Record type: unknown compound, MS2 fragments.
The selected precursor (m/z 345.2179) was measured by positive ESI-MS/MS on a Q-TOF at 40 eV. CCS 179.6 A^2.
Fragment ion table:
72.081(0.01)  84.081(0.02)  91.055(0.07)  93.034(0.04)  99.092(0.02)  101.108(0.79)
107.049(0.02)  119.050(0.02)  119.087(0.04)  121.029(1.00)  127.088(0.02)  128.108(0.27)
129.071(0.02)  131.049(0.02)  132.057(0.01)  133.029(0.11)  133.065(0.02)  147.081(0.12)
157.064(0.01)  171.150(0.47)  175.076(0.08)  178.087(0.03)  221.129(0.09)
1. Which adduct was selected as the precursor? [M+H]+
2. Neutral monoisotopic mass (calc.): 344.2100
3. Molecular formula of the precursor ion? C20H29N2O3+
4. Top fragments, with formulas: 171.150 C9H19N2O+, 121.029 C7H5O2+, 101.108 C5H13N2+
5. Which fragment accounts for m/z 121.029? C7H5O2+
6. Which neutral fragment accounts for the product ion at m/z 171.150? C11H10O2
7. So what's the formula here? C20H28N2O3
8. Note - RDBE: 8
9. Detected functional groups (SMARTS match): amide, benzene ring
10. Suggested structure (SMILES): CC(C)C(=O)N1CCCN(C(=O)c2ccccc2OCC2CC2)CC1
